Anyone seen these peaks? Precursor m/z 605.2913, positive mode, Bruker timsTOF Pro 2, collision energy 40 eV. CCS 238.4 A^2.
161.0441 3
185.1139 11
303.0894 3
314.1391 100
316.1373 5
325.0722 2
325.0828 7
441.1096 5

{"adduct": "[2M+Na]+", "neutral_mass": "291.1495", "formula": "C14H18FN5O", "precursor_ion": "C28H36F2N10NaO2+", "fragments": "314.1391 C14H18FN5NaO+"}
